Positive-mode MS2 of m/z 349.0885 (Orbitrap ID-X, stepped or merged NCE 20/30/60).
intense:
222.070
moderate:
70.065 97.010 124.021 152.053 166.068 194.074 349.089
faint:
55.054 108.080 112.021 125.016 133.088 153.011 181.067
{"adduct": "[M+H]+", "formula": "C16H17ClN4OS", "name": "N~1~-(4-CHLOROPHENYL)-2-{[6-(1-PYRROLIDINYL)-3-PYRIDAZINYL]SULFANYL}ACETAMIDE", "smiles": "O=C(CSc1ccc(N2CCCC2)nn1)Nc1ccc(Cl)cc1"}
